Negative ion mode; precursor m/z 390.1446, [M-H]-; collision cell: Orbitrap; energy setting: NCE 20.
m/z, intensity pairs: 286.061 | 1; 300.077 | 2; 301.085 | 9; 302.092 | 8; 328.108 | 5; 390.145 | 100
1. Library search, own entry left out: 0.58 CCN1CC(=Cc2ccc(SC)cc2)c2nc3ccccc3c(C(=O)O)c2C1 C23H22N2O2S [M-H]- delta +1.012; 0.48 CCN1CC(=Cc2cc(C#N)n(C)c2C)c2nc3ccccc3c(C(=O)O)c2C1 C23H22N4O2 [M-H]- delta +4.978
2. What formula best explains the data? C22H21N3O4
3. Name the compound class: Diazanaphthalenes / Benzodiazines
4. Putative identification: Icotinib
5. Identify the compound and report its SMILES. c1c2c(cc3c(Nc4cccc(C#C)c4)ncnc13)OCCOCCOCCO2
